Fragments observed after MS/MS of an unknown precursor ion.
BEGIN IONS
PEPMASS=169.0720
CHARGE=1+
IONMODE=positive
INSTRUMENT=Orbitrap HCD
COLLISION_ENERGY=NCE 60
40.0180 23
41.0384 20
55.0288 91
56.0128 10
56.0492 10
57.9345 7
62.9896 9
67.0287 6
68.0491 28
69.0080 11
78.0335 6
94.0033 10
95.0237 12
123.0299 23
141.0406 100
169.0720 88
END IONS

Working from [M+H]+: M = 169.0720 - 1.0073 = 168.0647 Da.
There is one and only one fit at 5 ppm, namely C6H8N4O2 (error 0.0 ppm, RDBE 5).
Annotated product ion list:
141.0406 C4H5N4O2+, loss of ethylene (C2H4)
123.0299 C4H3N4O+, loss of C2H6O
95.0237 C4H3N2O+, loss of C2H6N2O
68.0491 C4H6N+, loss of C2H3N3O2
55.0288 C2H3N2+, loss of C4H6N2O2
41.0384 C3H5+, loss of C3H4N4O2
40.0180 C2H2N+, loss of C4H7N3O2
We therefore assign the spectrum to O=C(O)C1=NC2=NCCCN2N1, a compound of formula C6H8N4O2.
Closely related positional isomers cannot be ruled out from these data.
